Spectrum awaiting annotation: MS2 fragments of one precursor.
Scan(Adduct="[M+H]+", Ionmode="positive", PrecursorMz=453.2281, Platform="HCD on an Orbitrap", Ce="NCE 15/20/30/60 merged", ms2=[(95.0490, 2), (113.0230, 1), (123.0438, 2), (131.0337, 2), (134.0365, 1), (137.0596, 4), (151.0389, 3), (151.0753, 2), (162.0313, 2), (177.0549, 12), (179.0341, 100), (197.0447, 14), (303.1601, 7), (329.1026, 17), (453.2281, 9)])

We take [M+H]+, so the intact neutral weighs 453.2281 - 1.0073 = 452.2208 Da.
At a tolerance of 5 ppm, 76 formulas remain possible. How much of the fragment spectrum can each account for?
C20H32N6O4S +0.6 ppm, 100%
C18H34F2N6OS2 +1.0 ppm, 95%
C27H32O6 +2.1 ppm, 100%
C25H34F2O3S +2.5 ppm, 100%
Tie-break: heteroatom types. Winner C27H32O6 (+2.1 ppm, RDBE 12); runner-up C20H32N6O4S needs more element kinds.
Product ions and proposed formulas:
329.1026 C18H17O6+, loss of C9H16
303.1601 C18H23O4+, loss of C9H10O2
179.0341 C9H7O4+, loss of C18H26O2
177.0549 C10H9O3+, loss of C17H24O3
151.0389 C8H7O3+, loss of C19H26O3
137.0596 C8H9O2+, loss of C19H24O4
Bond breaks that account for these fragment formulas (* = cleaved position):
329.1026 *Cc1c(O)cc(OC)c2c1OC(c1ccc(O)cc1OC)CC2=O
303.1601 *Oc1c(CC(CC=C(C)C)C(=C)C)c(O)cc(OC)c1C(*)=O
177.0549 *C(=O)CC(*)c1ccc(O)cc1OC
151.0389 *OC(*)c1ccc(O)cc1OC
Biosynthetic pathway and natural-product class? Shikimates and Phenylpropanoids > Flavonoids
Typical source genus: Sophora
So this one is (2S)-2'-methoxykurarinone, C27H32O6, with SMILES C=C(C)C(CC=C(C)C)Cc1c(O)cc(OC)c2c1OC(c1ccc(O)cc1OC)CC2=O.
